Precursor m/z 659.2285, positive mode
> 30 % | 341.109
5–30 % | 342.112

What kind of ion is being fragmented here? [2M+Na]+
What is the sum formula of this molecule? C14H17F3N2O3
Instrument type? Bruker timsTOF Pro 2
CE: 40 eV
Collision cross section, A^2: 226.6
